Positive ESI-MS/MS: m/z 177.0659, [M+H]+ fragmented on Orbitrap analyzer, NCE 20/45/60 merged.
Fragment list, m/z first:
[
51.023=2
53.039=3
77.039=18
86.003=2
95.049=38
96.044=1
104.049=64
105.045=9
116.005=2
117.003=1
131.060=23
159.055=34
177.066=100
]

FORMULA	C9H8N2O2
SMILES	Cc1cc(C(=O)O)c2[nH]ncc2c1
